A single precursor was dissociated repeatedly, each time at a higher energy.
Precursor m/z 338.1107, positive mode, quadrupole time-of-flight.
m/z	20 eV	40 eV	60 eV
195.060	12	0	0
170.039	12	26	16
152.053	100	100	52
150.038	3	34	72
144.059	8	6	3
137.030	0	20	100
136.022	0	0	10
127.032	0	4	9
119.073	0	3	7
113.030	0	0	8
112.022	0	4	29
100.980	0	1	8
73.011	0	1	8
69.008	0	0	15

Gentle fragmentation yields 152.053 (C8H10NS+) as the main ion, while stronger fragmentation makes 137.030 (C7H7NS+) the main ion.
Adduct: [M+H]+
Formula: C14H19N5OS2
Smiles: CCCc1nnc(NC(=O)NC(c2ncc(C)s2)C2CC2)s1
